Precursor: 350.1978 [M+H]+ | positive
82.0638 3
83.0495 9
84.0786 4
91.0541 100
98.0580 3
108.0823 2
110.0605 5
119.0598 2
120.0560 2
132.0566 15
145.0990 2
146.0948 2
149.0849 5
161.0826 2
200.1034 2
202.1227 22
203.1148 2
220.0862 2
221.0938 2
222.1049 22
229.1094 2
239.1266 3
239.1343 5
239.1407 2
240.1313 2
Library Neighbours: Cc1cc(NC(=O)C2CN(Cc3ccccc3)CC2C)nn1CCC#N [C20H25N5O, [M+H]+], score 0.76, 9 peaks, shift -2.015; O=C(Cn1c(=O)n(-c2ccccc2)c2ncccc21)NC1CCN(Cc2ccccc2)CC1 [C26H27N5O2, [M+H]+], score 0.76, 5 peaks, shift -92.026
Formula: C20H23N5O
Fragments: 202.1227 C13H16NO+, 132.0566 C7H6N3+, 110.0605 C6H8NO+, 91.0541 C7H7+, 83.0495 C5H7O+
Rdbe: 12
Smiles: CC1CN(Cc2ccccc2)CC1C(=O)NCc1nc2cccnc2[nH]1
Instrument: Bruker timsTOF Pro 2
Collision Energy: 40 eV
Ccs: 190.5
